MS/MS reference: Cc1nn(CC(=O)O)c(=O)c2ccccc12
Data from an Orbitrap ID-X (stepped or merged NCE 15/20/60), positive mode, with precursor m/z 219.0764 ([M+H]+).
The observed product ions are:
S [30-100%]: [173.071]
M [5-30%]: [103.054, 116.049, 145.052, 146.060, 155.060, 201.066, 219.076]
W [0-5%]: [91.054, 118.065, 128.049, 130.028]
